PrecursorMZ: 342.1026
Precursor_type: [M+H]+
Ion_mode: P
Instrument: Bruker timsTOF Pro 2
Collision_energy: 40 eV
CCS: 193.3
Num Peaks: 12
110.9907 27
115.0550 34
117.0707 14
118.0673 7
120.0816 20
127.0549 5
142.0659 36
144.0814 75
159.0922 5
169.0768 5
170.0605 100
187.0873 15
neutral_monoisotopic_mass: 341.0946. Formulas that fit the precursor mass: C10H21Cl2N7S (-0.9 ppm), C17H21Cl2NO2 (+1.1 ppm), C16H15N5O2S (+2.0 ppm); 82 CHNOPSFCl formulas within 10 ppm. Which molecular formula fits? C16H15N5O2S. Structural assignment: CC(NC(=O)c1ccsc1)c1ccc(-n2cc(C(N)=O)nn2)cc1.
